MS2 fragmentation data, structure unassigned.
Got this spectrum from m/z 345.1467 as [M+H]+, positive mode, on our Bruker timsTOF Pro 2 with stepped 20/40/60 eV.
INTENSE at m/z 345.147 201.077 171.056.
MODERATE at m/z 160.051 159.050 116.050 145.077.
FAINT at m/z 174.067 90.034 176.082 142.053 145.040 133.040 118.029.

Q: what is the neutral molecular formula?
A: C19H16N6O
Q: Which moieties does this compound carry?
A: amide, benzene ring, pyrazole
Q: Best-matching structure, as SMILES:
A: Cn1cnnc1-c1ccc(NC(=O)c2ccn(-c3ccccc3)n2)cc1
